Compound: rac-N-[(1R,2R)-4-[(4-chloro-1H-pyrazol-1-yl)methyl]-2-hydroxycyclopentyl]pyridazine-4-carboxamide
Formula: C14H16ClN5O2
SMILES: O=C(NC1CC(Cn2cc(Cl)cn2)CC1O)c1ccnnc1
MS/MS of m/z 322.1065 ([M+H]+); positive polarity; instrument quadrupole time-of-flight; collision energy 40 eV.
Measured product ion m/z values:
strong (>30%): 77.0385 79.0544 97.0647 107.0242 124.0507
medium (5-30%): 103.0059 106.0404 174.1023
